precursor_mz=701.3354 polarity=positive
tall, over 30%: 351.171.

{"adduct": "[2M+H]+", "formula": "C21H22N2O3", "precursor_ion": "C42H45N4O6+", "fragments": "351.171 C21H23N2O3+", "instrument": "Bruker timsTOF Pro 2", "collision_energy": "20 eV", "ccs": "269.9"}
